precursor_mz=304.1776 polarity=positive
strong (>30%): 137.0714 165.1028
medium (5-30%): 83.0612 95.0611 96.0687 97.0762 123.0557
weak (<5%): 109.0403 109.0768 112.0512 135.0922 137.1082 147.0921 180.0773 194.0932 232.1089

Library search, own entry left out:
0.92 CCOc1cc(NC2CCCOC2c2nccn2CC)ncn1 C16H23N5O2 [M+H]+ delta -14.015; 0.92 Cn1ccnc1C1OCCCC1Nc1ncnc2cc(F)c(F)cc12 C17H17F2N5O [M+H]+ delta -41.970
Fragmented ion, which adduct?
[M+H]+
What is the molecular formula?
C15H21N5O2
Detected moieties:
imidazole; pyrimidine
Assigned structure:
CCOc1cc(NC2CCCOC2c2nccn2C)ncn1
Instrument:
Bruker timsTOF Pro 2
CE:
40 eV
CCS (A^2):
172.7
